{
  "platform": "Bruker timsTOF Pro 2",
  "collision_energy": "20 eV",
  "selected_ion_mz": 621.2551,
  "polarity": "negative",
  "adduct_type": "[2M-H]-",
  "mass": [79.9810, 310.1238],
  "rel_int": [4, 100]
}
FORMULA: C14H21N3O3S
FRAGMENTS: 79.9810 H2NO2S-
SMILES: CC1CCCCN1C(=O)c1ccc(CNS(N)(=O)=O)cc1
